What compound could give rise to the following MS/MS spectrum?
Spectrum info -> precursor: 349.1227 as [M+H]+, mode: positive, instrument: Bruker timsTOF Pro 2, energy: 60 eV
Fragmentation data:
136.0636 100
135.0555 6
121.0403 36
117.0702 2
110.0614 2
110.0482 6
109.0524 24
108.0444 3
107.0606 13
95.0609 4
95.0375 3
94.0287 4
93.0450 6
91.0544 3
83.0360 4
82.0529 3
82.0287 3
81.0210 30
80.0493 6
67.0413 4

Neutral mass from [M+H]+: 349.1227 - 1.0073 = 348.1154 Da.
Mass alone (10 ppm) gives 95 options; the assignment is C17H20N2O4S, error +3.0 ppm, RDBE 9.
Fragment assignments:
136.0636 C7H8N2O+, loss of C10H13O3S
121.0403 C6H5N2O+, loss of C11H16O3S
109.0524 C6H7NO+, loss of C11H14NO3S
107.0606 C6H7N2+, loss of C11H14O4S
80.0493 C5H6N+, loss of C12H15NO4S
Correct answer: COCCn1cc(NS(=O)(=O)c2ccc3c(c2)CCC3)ccc1=O with formula C17H20N2O4S
